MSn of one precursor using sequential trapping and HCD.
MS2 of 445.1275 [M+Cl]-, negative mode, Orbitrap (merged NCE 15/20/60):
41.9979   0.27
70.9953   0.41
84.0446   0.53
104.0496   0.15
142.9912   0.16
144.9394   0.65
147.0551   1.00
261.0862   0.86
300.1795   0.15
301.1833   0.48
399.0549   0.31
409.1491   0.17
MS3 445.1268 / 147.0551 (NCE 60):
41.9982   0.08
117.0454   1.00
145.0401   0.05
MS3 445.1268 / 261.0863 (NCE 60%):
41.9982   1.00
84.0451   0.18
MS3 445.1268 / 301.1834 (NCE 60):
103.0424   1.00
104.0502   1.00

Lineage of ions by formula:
C21H22ClN4O5-, minus C8H9ClN2O gives C13H13N2O4-
Molecular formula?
C21H22N4O5
Compound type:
Carboxylic acids and derivatives / Amino acids, peptides, and analogues
Substance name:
N-{4-[(1,3-benzodioxol-5-ylmethyl)amino]-4-oxobutyl}-3-hydroxyquinoxaline-1(2H)-carboxamide
Report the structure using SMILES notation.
O=C(CCCNC(=O)N1CC(=O)Nc2ccccc21)NCc1ccc2c(c1)OCO2
